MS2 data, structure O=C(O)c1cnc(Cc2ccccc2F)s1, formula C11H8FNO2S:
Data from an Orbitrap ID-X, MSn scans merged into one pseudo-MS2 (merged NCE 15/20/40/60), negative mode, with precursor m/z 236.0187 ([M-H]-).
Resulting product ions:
{"productMz": [56.980,134.041,172.022,192.028,236.018], "I": [100,11,4,57,3]}
